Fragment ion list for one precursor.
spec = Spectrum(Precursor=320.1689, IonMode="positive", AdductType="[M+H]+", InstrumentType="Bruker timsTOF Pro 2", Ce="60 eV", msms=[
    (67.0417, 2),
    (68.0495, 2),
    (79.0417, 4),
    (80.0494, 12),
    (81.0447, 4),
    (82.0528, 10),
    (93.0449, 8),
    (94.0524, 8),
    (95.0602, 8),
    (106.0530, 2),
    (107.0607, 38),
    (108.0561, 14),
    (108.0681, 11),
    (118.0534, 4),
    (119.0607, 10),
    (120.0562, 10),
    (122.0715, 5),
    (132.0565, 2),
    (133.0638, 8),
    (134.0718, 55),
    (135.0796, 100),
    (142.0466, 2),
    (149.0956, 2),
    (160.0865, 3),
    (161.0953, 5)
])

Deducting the [M+H]+ adduct from the precursor gives 320.1689 - 1.0073 = 319.1616 Da.
Formula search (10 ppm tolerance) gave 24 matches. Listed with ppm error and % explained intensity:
C13H20F3N5O -1.2 ppm, 98%
C16H19F2N5 +2.4 ppm, 99%
C11H22FN7OS +8.0 ppm, 98%
C13H23F2N5S -8.1 ppm, 98%
C15H21N5O3 -8.8 ppm, 90%
best_formula=C16H19F2N5 ppm_error=+2.4 rdbe=9
Going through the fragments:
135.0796 C7H9N3+, loss of C9H11F2N2
134.0718 C7H8N3+, loss of C9H12F2N2
119.0607 C7H7N2+, loss of C9H13F2N3
108.0561 C5H6N3+, loss of C11H14F2N2
80.0494 C5H6N+, loss of C11H14F2N4
Substructure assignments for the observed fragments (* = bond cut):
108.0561 *NCc1cnc(*)nc1
The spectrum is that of 2,4-difluoro-N-{[2-(4-methylpiperazin-1-yl)pyrimidin-5-yl]methyl}aniline, C16H19F2N5, SMILES CN1CCN(c2ncc(CNc3ccc(F)cc3F)cn2)CC1.
